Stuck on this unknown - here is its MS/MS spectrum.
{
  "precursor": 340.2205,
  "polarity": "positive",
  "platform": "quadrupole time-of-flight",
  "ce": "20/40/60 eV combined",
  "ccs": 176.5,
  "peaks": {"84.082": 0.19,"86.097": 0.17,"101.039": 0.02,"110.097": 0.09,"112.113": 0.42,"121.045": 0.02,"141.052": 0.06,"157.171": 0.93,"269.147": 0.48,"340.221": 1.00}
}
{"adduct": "[M+H]+", "neutral_mass": "339.2122", "precursor_ion": "C18H28F2N3O+", "fragments": "269.147 C14H19F2N2O+, 157.171 C9H21N2+, 141.052 C8H7F2+, 112.113 C7H14N+, 110.097 C7H12N+, 86.097 C5H12N+, 84.082 C5H10N+", "neutral_losses": "C4H9N (pyrrolidine) to 269.147", "formula": "C18H27F2N3O", "rdbe": "6", "groups": "tertiary amine; urea; benzene ring; pyrrolidine; aryl fluoride", "smiles": "CCN(CCCN1CCCC1)C(=O)NCCc1ccc(F)cc1F"}
